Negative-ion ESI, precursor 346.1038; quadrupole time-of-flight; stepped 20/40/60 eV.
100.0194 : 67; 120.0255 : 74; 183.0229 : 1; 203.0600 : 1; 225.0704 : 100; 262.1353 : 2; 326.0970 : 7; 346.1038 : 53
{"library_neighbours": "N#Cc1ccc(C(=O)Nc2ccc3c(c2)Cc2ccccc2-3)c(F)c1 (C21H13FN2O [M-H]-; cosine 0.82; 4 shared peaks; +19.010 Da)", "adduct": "[M-H]-", "formula": "C17H18FN3O2S", "neutral_losses": "FH (hydrogen fluoride) to 326.0970", "smiles": "CC(C)NS(=O)(=O)c1ccc(NCc2cc(C#N)ccc2F)cc1"}
